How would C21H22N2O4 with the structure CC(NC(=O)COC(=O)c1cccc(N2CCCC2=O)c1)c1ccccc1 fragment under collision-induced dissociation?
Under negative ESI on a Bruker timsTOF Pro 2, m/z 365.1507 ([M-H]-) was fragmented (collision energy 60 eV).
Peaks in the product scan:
160.085:136 160.077:999[C10H10NO-] 84.045:479[C4H6NO-]
Collision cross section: 187.2
